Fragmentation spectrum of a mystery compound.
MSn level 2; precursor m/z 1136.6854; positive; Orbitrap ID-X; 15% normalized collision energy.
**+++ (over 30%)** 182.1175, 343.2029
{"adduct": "[M+NH4]+", "formula": "C60H90N6O14", "name": "Emodepside", "smiles": "CC(C)CC1C(=O)OC(Cc2ccc(N3CCOCC3)cc2)C(=O)N(C)C(CC(C)C)C(=O)OC(C)C(=O)N(C)C(CC(C)C)C(=O)OC(Cc2ccc(N3CCOCC3)cc2)C(=O)N(C)C(CC(C)C)C(=O)OC(C)C(=O)N1C"}
